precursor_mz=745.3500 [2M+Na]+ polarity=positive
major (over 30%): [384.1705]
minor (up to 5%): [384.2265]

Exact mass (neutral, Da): 361.1802. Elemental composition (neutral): C19H24FN3O3. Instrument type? Bruker timsTOF Pro 2. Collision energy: 40 eV. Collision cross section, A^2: 268.6.
